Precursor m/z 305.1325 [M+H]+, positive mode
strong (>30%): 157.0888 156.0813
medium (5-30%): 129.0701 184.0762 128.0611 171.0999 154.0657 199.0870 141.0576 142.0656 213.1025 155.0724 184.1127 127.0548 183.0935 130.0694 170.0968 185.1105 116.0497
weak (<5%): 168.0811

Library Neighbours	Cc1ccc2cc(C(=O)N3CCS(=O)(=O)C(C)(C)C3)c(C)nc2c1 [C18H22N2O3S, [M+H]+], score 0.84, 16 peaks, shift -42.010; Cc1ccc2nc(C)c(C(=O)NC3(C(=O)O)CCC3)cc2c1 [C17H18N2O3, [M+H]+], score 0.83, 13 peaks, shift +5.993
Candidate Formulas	C16H20N2O2S (+2.2 ppm), C15H25ClO2S (-3.8 ppm), C17H21O3P (+7.9 ppm); 42 CHNOPSFCl formulas within 10 ppm
Formula	C16H20N2O2S
Fragments	199.0870 C12H11N2O+, 184.0762 C12H10NO+, 157.0888 C11H11N+, 156.0813 C11H10N+, 154.0657 C11H8N+
Smiles	c12cc(C)cc(C(=O)NCCCS(C)=O)c1nccc2C
Instrument	Bruker timsTOF Pro 2
Collision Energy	60 eV
Ccs	169.7
